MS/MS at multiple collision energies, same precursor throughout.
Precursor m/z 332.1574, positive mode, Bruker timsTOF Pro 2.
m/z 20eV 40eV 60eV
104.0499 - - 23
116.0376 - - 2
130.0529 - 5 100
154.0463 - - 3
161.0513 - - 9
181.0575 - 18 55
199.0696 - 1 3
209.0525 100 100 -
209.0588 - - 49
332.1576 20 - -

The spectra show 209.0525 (C10H7F2N2O+) as the strongest signal at low energy, with 130.0529 (C8H6N2+) taking its place at high energy.
{"adduct": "[M+H-H2O]+", "fragments": "209.0588 C12H7N3O+, 209.0525 C10H7F2N2O+, 181.0575 C9H7F2N2+, 130.0529 C8H6N2+", "formula": "C18H21F2N3O2", "name": "3-cyclopropyl-1-[2-(difluoromethyl)-1-methyl-1H-1,3-benzodiazole-5-carbonyl]piperidin-3-ol", "smiles": "OC1(C2CC2)CCCN(C(=O)c2ccc3c(c2)nc(C(F)F)n3C)C1"}
